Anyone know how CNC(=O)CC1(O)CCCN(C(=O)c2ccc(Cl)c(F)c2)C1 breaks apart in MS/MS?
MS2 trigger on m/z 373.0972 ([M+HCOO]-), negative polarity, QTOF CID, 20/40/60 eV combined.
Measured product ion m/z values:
128.9911	4	C6H3ClF-
171.0023	3	C8H5ClFO-
236.0289	9	C12H8ClFNO-
254.0392	100	C12H10ClFNO2-
327.0916	29	C15H17ClFN2O3-
Ion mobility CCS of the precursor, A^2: 180.4
